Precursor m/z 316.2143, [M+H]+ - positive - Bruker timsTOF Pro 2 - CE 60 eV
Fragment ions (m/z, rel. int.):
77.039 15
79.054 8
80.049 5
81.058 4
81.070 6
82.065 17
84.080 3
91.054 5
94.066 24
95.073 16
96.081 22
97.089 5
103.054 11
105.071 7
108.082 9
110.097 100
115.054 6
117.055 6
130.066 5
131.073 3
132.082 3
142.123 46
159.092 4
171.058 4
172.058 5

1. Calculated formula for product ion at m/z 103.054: C8H7+
2. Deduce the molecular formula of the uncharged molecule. C17H25N5O
3. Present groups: methoxy; tertiary amine; benzene ring; piperidine
4. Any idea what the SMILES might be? COCC1CCCN(Cc2nnnn2-c2c(C)cccc2C)C1
